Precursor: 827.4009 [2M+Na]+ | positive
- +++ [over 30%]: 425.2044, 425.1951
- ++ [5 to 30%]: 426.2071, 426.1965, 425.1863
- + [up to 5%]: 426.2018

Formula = C24H26N4O2
Fragments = 425.1951 C24H26N4NaO2+
Instrument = Bruker timsTOF Pro 2
Collision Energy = stepped 20/40/60 eV
Ccs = 280.8
